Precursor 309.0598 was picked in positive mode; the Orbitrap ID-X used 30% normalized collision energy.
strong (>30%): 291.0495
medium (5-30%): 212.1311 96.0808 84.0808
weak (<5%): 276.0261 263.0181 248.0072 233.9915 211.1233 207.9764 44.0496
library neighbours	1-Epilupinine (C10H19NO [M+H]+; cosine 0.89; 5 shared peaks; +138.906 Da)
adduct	[M+H]+
formula	C14H17BrN2O
groups	alcohol, tertiary amine, benzene ring, indole, pyrrolidine, aryl bromide
smiles	CN1CCCC1C(O)c1c[nH]c2ccc(Br)cc12
